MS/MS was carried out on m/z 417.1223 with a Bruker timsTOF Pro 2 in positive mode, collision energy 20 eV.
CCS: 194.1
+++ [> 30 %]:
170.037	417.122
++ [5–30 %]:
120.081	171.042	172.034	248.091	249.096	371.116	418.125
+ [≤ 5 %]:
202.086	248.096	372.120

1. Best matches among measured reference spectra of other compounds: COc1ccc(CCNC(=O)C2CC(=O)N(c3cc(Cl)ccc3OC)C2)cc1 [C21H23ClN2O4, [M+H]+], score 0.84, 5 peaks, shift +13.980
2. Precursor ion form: [M+H]+
3. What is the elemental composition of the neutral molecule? C21H21ClN2O5
4. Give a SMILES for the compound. C1C(=O)N(c2cc(Cl)ccc2OC)CC1C(=O)NC(Cc1ccccc1)C(=O)O
5. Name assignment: 2-{[1-(5-chloro-2-methoxyphenyl)-5-oxopyrrolidin-3-yl]formamido}-3-phenylpropanoic acid
